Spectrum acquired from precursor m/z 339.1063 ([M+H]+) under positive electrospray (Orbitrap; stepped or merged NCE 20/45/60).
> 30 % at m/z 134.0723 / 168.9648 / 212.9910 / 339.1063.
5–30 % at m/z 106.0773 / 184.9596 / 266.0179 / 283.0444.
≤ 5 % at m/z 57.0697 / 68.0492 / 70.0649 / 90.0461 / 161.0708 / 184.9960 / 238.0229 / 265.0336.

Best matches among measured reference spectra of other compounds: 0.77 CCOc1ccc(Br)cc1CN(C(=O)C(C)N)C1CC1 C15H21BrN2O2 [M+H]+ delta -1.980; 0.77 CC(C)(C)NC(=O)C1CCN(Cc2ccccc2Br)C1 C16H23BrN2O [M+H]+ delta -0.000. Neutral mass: 338.0994. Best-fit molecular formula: C16H23BrN2O. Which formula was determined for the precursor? C16H24BrN2O+. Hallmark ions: 57.0697 = butyl cation. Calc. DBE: 6. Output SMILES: CCOc1ccc(Br)cc1CNC1CN2CCC1CC2.
